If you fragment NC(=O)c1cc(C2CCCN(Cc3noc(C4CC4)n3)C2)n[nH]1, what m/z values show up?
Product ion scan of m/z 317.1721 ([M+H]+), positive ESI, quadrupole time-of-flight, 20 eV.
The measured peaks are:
tall (above 30% of base peak): 190.098 [C10H12N3O+]	207.124 [C10H15N4O+]	317.172 [C15H21N6O2+]. medium (5-30%): 300.146 [C15H18N5O2+].
CCS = 178.0
